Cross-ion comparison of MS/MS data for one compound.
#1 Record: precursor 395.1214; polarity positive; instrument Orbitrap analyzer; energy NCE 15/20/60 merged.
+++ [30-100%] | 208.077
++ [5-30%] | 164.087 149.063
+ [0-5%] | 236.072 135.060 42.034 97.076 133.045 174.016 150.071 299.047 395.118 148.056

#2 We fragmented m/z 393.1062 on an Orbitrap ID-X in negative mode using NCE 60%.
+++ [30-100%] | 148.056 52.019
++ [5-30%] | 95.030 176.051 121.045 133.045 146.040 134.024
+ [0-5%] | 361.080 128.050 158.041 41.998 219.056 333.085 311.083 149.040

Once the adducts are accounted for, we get 394.1141 from 395.1214 as [M+H]+, 394.1135 from 393.1062 as [M-H]-.
1. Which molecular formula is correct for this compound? C19H17F3N2O4
2. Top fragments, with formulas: from the [M+H]+ precursor, 236.072 C12H11FNO3+; 208.077 C11H11FNO2+; 164.087 C10H11FN+; 149.063 C9H8FN+; 135.060 C9H8F+
3. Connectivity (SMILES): COC(=O)N1CCc2ccc(F)cc2C1C(=O)Nc1cccc(OC(F)F)c1
